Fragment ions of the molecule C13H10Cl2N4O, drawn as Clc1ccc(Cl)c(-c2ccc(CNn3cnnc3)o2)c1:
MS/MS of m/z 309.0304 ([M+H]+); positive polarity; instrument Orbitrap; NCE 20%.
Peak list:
[162.0231, 11] (C10H7Cl+); [182.9764, 6] (C9H5Cl2+); [196.9920, 3] (C10H7Cl2+); [212.0030, 8] (C10H8Cl2N+); [239.9979, 100] (C11H8Cl2NO+)
